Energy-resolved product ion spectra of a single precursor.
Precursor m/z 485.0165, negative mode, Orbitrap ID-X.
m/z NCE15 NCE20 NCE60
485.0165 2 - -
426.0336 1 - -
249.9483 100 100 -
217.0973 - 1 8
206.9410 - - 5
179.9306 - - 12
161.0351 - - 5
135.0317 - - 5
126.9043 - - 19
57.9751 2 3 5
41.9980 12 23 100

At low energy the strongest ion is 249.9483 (C5H5IN3O-), but at high energy 41.9980 (CNO-) outgrows it.
ADDUCT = [M-H]-
FRAGMENTS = 249.9483 C5H5IN3O-; 126.9043 I-; 41.9980 CNO-
FORMULA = C17H19IN4O3S
SMILES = CCCCOC(=O)c1ccc(NC(=S)NC(=O)c2c(I)cnn2C)cc1
NAME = butyl 4-({[(4-iodo-1-methyl-1H-pyrazol-5-yl)carbonyl]carbamothioyl}amino)benzoate
